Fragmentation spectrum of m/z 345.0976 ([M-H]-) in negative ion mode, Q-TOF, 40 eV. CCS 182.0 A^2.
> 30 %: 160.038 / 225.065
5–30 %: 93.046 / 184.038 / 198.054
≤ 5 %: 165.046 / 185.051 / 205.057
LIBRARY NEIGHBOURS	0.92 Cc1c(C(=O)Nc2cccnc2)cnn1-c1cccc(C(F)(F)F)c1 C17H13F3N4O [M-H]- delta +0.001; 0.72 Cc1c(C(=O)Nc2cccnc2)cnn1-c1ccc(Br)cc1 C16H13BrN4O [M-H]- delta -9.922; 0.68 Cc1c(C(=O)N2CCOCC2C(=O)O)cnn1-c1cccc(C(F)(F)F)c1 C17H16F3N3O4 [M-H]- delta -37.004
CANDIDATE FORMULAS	C17H13F3N4O (+2.1 ppm), C11H23FN2O5S2 (+4.7 ppm), C20H12F2N4 (+5.4 ppm), C11H23O10P (+5.8 ppm); 91 CHNOPSFCl formulas within 10 ppm
FORMULA	C17H13F3N4O
GROUPS	amide, benzene ring, pyridine, pyrazole, trifluoromethyl
SMILES	Cc1c(C(=O)Nc2ccncc2)cnn1-c1cccc(C(F)(F)F)c1
